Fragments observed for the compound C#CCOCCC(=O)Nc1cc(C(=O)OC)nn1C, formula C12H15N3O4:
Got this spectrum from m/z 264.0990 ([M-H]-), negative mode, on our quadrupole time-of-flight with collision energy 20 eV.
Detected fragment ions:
```text
* 83.0505 [45]
* 139.0382 [23]
* 154.0624 [214]
* 178.0625 [164]
* 190.0622 [25]
* 192.0777 [168]
* 194.0933 [27]
* 208.0732 [818]
* 224.0682 [71]
* 226.0834 [26]
* 264.0994 [999]
```
CCS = 167.4
